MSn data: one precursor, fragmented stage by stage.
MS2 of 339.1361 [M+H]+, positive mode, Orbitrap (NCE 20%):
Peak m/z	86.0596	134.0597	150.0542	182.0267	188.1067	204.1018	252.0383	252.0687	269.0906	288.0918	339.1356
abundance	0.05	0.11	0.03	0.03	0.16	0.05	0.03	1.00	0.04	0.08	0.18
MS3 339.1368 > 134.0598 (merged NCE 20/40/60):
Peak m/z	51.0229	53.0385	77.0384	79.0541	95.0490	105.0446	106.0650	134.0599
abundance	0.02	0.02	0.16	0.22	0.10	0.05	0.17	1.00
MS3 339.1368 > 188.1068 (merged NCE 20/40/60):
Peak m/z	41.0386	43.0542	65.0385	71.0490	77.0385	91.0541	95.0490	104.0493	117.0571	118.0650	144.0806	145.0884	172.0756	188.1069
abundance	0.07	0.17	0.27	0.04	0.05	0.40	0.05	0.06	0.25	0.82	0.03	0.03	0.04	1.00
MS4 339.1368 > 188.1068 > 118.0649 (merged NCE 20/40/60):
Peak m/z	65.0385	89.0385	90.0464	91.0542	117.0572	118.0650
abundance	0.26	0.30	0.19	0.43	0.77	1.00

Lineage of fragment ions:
C16H23N2O4S+ -(C4H9NO3S)-> C12H14NO+ -(C4H6O)-> C8H8N+
FORMULA: C16H22N2O4S
SMILES: c1cc(S(=O)(=O)N2CCOCC2)cc2c1N(C(=O)C(C)C)CC2
NAME: 2-methyl-1-(5-(morpholinosulfonyl)indolin-1-yl)propan-1-one
